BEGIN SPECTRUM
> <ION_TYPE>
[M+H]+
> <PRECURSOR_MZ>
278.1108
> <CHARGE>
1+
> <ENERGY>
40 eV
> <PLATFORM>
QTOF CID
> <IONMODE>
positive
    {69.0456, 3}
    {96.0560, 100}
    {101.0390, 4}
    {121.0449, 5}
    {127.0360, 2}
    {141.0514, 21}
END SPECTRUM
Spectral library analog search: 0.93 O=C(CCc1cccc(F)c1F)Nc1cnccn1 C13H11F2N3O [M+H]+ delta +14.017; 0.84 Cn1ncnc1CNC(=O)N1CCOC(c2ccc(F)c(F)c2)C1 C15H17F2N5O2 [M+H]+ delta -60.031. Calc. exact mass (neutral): 277.1027. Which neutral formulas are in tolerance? C9H19N5OS2 (+1.5 ppm), C14H13F2N3O (+3.1 ppm), C8H15N5O6 (+4.7 ppm), C10H19ClF3NO2 (-7.6 ppm), C7H10F3N9 (+8.7 ppm); 23 CHNOPSFCl formulas within 10 ppm. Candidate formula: C14H13F2N3O. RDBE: 9. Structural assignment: CC(CC(=O)Nc1cnccn1)c1ccc(F)cc1F.
